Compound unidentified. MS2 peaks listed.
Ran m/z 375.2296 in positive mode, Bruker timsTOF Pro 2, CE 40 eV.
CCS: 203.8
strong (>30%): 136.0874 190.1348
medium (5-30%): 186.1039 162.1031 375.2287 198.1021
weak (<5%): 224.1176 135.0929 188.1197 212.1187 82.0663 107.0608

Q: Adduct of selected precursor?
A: [M+H]+
Q: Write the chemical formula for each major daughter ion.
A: 224.1176 C14H14N3+, 198.1021 C12H12N3+, 190.1348 C11H16N3+, 186.1039 C11H12N3+, 162.1031 C9H12N3+, 136.0874 C7H10N3+
Q: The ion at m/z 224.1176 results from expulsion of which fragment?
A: C8H13N3
Q: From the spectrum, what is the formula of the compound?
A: C22H26N6
Q: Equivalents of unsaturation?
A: 13
Q: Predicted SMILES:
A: CCc1cc(N2CCC(Nc3ccnc(Cc4ccccc4)n3)CC2)ncn1
